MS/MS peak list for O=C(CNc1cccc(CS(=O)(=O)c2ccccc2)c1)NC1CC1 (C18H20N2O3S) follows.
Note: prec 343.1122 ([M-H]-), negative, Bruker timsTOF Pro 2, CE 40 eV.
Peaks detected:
[63.963:5] O2S-, [77.040:15] C6H5-, [93.034:4], [141.002:100] C6H5O2S-
